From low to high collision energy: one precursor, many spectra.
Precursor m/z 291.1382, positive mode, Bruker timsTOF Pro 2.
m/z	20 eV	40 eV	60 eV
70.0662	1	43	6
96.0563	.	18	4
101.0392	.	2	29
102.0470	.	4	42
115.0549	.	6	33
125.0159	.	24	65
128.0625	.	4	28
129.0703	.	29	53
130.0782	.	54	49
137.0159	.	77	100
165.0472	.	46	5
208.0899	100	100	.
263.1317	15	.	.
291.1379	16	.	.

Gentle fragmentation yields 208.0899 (C12H15ClN+) as the main ion, while stronger fragmentation makes 137.0159 (C8H6Cl+) the main ion.
Which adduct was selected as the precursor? [M+H]+
What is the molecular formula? C15H19ClN4
Connectivity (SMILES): Cn1nncc1CN1CCC(c2ccc(Cl)cc2)CC1
